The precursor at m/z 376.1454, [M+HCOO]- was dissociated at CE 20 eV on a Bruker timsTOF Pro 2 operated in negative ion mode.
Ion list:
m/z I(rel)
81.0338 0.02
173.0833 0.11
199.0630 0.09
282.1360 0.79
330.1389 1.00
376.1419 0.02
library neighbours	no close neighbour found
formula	C16H21N5OS
fragments	330.1389 C16H20N5OS-; 282.1360 C15H16N5O-; 199.0630 C10H7N4O-; 173.0833 C9H9N4-
smiles	CSC1(CNC(=O)Nc2cnn(Cc3ccccn3)c2)CCC1
name	3-{[1-(methylsulfanyl)cyclobutyl]methyl}-1-{1-[(pyridin-2-yl)methyl]-1H-pyrazol-4-yl}urea
